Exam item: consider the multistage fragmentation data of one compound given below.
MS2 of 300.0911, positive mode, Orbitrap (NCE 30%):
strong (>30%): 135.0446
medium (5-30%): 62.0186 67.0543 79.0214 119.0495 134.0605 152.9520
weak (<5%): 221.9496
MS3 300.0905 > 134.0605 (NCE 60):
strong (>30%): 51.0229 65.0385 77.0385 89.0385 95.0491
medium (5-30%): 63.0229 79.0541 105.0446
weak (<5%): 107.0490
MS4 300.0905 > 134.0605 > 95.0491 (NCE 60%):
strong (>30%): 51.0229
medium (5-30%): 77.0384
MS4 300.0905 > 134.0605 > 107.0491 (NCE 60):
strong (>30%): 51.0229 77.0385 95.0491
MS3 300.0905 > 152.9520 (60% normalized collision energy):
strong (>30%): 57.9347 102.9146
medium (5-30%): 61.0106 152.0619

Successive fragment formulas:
C13H18NO5S+ -(C5H10O4S)-> C8H8NO+ -(C2HN)-> C6H7O+
C13H18NO5S+ -(C5H10O4S)-> C8H8NO+ -(CHN)-> C7H7O+
Ionized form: [M+H]+. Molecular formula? C13H17NO5S. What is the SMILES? c1ccc(CNS(=O)(=O)CC2CCCO2)cc1C(=O)O.
